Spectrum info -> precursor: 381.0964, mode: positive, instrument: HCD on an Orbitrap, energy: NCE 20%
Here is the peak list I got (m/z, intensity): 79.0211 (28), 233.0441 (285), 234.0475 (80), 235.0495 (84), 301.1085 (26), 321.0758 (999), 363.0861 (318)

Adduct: [M+H-H2O]+
Formula: C21H18O8
Name: Daunomycinone
Smiles: COc1cccc2c1C(=O)c1c(O)c3c(c(O)c1C2=O)CC(O)(C(C)=O)CC3O
Main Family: Streptomycetaceae
